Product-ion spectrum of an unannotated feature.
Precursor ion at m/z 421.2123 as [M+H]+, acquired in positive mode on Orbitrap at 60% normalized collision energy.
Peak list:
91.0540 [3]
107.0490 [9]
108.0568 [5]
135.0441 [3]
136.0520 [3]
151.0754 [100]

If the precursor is [M+H]+, then M = 421.2123 - 1.0073 = 420.2050 Da.
Mass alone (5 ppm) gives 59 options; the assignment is C25H28N2O4, error +0.3 ppm, RDBE 13.
How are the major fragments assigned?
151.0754 C9H11O2+, loss of C16H18N2O2
108.0568 C7H8O+, loss of C18H21N2O3
107.0490 C7H7O+, loss of C18H22N2O3; hydroxybenzyl
91.0540 C7H7+, loss of C18H22N2O4; benzyl/tropylium
Proposed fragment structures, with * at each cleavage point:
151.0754 *Cc1ccc(OC)c(OC)c1
The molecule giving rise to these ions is COc1ccc(CN(C(=O)c2ccc(OCC(C)C)cc2)c2ccccn2)cc1OC (C25H28N2O4).
